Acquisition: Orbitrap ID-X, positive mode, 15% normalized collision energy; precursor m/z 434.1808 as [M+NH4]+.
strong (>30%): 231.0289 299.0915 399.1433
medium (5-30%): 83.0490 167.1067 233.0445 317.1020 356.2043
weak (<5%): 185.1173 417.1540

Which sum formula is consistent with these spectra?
C22H24O8
Structure, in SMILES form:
CC=C(C)C(=O)OC(COc1c2occc2c(OC)c2ccc(=O)oc12)C(C)(C)O
Q: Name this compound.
[3-Hydroxy-1-(4-methoxy-7-oxofuro[3,2-g]chromen-9-yl)oxy-3-methylbutan-2-yl] (E)-2-methylbut-2-enoate
